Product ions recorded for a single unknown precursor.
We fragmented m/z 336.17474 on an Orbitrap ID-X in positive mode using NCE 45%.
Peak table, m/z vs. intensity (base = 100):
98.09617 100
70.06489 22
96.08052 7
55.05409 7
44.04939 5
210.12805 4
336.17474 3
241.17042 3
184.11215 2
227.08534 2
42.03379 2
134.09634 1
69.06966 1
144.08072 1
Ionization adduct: [M+H]+. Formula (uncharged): C17H25N3O2S. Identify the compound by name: naratriptan. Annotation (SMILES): CNS(=O)(=O)CCc1ccc2[nH]cc(C3CCN(C)CC3)c2c1.
